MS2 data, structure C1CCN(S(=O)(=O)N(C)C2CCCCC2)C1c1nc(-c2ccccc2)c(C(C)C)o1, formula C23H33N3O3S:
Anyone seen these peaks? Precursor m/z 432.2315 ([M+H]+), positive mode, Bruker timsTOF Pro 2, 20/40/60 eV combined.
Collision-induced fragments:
+++ (>30%): 70.0653 [C4H8N+]; 188.1075 [C12H14NO+]; 257.1655 [C16H21N2O+]; 432.2330 [C23H34N3O3S+]
++ (5-30%): 143.0848; 226.1232 [C15H16NO+]; 255.1498 [C16H19N2O+]; 319.1112 [C16H19N2O3S+]
